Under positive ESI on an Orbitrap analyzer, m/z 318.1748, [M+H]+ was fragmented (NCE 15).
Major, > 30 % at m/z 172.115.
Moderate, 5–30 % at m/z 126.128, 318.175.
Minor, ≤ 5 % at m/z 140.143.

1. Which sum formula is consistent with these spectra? C16H23N5S
2. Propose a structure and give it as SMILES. c1ccc(-n2nnnc2SCCNCC2CCCCC2)cc1
